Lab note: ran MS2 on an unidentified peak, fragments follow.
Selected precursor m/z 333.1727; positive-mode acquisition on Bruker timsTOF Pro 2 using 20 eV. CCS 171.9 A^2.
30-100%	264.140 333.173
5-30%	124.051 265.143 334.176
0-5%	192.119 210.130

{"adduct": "[M+H]+", "neutral_mass": "332.1649", "precursor_ion": "C17H22FN4O2+", "fragments": "264.140 C15H19FNO2+", "formula": "C17H21FN4O2", "rdbe": "9", "smiles": "O=C(CCn1cncn1)N1CCC(CO)(Cc2ccc(F)cc2)C1"}
